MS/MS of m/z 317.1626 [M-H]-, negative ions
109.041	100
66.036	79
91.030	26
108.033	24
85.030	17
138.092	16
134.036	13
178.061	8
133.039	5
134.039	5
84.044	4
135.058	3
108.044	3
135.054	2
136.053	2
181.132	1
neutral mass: 318.1692
formula: C16H22N4O3
smiles: CC1(C)CN(C(=O)C2CC2)CCN1C(=O)c1cc(C(N)=O)c[nH]1
name: 5-(4-cyclopropanecarbonyl-2,2-dimethylpiperazine-1-carbonyl)-1H-pyrrole-3-carboxamide
instrument: Bruker timsTOF Pro 2
collision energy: 60 eV
ccs: 183.5
